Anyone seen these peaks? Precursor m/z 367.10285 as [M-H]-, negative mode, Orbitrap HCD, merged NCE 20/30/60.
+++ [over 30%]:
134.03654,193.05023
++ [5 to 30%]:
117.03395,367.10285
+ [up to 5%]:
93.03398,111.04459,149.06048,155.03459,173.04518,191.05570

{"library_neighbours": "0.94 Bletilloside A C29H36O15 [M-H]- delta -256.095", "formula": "C17H20O9", "class": "Organooxygen compounds / Alcohols and polyols", "name": "3-Feruloylquinic acid", "smiles": "COc1cc(C=CC(=O)OC2CC(O)(C(=O)O)CC(O)C2O)ccc1O", "reported_from": "Coffea canephora, Artemisia annua, Prunus cerasus, Prunus avium and 18 more"}
